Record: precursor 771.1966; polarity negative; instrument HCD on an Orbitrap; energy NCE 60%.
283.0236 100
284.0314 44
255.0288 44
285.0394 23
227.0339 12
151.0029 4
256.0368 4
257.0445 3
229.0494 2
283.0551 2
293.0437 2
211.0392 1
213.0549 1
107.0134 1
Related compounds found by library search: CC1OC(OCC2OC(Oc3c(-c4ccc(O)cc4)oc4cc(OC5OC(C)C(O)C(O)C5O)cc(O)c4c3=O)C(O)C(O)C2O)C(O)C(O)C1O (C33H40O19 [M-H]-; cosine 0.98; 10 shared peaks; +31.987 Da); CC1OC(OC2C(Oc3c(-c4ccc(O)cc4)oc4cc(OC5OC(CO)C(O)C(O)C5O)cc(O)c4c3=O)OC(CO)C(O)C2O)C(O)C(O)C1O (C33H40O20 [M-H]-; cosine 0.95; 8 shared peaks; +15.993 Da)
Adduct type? [M-H]-
Provide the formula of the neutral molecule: C33H40O21
Identify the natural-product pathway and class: Shikimates and Phenylpropanoids; Flavonoids
Assigned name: Kaempferol 3-sophoroside-7-glucoside
What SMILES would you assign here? O=c1c(OC2OC(CO)C(O)C(O)C2OC2OC(CO)C(O)C(O)C2O)c(-c2ccc(O)cc2)oc2cc(OC3OC(CO)C(O)C(O)C3O)cc(O)c12
Name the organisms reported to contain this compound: Equisetum ramosissimum, Crocus sativus, Brassica napus and others
